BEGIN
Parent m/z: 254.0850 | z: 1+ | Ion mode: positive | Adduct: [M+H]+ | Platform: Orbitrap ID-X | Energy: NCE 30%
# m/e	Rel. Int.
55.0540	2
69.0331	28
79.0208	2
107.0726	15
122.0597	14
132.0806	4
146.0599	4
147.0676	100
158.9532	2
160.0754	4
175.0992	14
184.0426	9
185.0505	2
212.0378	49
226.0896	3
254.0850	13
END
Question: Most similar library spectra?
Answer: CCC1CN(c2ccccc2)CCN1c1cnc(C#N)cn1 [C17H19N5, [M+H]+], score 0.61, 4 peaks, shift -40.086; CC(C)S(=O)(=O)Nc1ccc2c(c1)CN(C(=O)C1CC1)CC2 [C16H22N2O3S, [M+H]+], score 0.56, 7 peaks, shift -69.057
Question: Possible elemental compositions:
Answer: C12H15NO3S (+1.8 ppm), C12H13ClFN3 (-1.9 ppm), C10H17F2NS2 (+2.7 ppm), C9H16FNO4S (-2.7 ppm), C7H10F3N5O2 (-3.7 ppm); 6 CHNOPSFCl formulas within 5 ppm
Question: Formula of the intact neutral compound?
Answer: C12H15NO3S
Question: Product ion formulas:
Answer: 212.0378 C9H10NO3S+, 184.0426 C8H10NO2S+, 175.0992 C11H13NO+, 160.0754 C10H10NO+, 147.0676 C9H9NO+, 132.0806 C9H10N+, 107.0726 C7H9N+, 69.0331 C4H5O+
Question: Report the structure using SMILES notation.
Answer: CN(C(=O)C1CC1)c1ccc(S(C)(=O)=O)cc1
